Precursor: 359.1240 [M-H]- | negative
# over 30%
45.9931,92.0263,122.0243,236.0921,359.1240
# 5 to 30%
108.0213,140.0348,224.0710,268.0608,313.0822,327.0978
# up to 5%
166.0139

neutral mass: 360.1321
candidate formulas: C13H21ClN6O4 (0.0 ppm), C11H23ClF2N6OS (+0.6 ppm), C18H20N2O6 (-2.4 ppm); 45 CHNOPSFCl formulas within 5 ppm
formula: C18H20N2O6
neutral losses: CH4O (methanol) to 327.0978; C2H6O (ethanol) to 313.0822
class: Pyridines and derivatives / Hydropyridines
smiles: CCOC(=O)C1=C(C)NC(C)=C(C(=O)OC)C1c1cccc([N+](=O)[O-])c1
name: nitrendipine
instrument: Orbitrap ID-X, MSn scans merged into one pseudo-MS2
collision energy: stepped or merged NCE 20/30/40/60
